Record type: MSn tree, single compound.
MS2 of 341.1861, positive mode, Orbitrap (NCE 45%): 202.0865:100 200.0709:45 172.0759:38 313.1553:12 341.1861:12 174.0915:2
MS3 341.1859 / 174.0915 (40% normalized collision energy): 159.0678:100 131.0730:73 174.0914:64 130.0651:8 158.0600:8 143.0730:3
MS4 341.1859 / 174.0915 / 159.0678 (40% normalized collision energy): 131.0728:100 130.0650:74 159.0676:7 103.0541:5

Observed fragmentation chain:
C20H25N2O3+, minus C9H13NO2 gives C11H12NO+, minus CH3 gives C10H9NO+
Q: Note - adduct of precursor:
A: [M+H]+
Q: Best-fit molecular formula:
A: C20H24N2O3
Q: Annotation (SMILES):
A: N1(C(=O)c2cc3cc(OC)ccc3nc2C)CCOCC2(CCC2)C1
